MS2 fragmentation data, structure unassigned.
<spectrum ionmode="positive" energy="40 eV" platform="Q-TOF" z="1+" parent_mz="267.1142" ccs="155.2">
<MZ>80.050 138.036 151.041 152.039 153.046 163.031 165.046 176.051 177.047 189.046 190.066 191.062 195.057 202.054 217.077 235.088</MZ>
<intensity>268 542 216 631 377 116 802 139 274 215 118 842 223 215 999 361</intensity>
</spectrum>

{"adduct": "[M+H]+", "neutral_losses": "CH4O (methanol) to 235.088", "formula": "C13H15FN2O3", "groups": "alcohol, methoxy, aniline nitrogen, benzene ring, pyrrolidine, aryl fluoride", "smiles": "COCC1CC(O)CN1c1nc2c(F)cccc2o1"}
